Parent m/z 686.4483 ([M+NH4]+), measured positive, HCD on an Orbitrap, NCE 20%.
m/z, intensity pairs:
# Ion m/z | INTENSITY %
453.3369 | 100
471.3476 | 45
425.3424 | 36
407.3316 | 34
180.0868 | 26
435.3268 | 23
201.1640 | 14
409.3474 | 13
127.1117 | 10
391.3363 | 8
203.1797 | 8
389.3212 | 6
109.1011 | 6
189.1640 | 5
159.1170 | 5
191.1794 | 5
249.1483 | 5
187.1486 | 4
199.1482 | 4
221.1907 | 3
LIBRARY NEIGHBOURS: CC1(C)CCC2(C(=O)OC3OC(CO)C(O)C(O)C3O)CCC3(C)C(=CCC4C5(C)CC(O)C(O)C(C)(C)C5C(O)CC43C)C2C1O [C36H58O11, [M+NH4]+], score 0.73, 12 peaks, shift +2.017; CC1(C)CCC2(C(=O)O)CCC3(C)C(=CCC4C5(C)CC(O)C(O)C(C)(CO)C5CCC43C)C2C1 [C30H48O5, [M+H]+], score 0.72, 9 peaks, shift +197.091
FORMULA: C36H60O11
RDBE: 7
GROUPS: ester; alcohol; glycoside; steroid-type tetracycle
SMILES: CC(CCC(O)C(C)(C)O)C1CCC2(C)C3CCC4C(C)(C(=O)OC5OC(CO)C(O)C(O)C5O)C(O)CC(O)C45CC35CCC12C
